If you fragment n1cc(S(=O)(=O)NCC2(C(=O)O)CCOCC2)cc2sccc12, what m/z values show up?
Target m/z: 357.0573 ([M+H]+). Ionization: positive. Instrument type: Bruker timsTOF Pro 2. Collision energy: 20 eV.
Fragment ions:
Faint (up to 5%) | 197.968 [C7H4NO2S2+], 97.065 [C6H9O+]
Moderate (5 to 30%) | 281.042 [C12H13N2O2S2+], 226.995 [C8H7N2O2S2+]
Intense (over 30%) | 357.058 [C14H17N2O5S2+], 311.053 [C13H15N2O3S2+]
Collision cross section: 179.9
